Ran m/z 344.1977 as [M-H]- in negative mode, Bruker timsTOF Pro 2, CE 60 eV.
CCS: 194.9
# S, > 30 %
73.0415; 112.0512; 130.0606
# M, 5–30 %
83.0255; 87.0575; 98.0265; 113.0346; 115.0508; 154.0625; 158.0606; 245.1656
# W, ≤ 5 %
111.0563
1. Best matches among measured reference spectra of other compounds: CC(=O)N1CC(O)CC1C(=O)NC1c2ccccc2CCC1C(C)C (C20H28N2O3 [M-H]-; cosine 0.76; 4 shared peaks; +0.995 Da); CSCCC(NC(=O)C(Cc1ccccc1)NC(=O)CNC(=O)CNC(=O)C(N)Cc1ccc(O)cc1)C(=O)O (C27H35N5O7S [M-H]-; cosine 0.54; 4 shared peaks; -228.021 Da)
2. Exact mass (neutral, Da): 345.2052
3. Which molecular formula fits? C19H27N3O3
4. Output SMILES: CC(=O)NCC(=O)NCC(=O)NC1CC(C)(C)CCc2ccccc21
